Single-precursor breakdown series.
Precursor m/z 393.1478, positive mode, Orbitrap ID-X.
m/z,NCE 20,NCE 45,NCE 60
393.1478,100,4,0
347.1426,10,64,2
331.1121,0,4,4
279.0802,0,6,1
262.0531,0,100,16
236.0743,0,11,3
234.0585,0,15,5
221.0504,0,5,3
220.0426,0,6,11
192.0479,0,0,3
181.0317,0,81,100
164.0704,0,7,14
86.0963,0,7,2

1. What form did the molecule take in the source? [M+H]+
2. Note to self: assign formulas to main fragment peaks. 347.1426 C18H23N2O3S+; 262.0531 C13H12NO3S+; 236.0743 C12H14NO2S+; 234.0585 C12H12NO2S+; 220.0426 C11H10NO2S+
3. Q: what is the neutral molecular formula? C19H24N2O5S
4. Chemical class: Organic acids and derivatives > Carboxylic acids and derivatives > Amino acids, peptides, and analogues
5. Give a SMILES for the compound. Cc1nc(-c2ccc(OC)c(OC)c2)sc1C(=O)NC(CC(C)C)C(=O)O
6. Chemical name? EiM08-12818
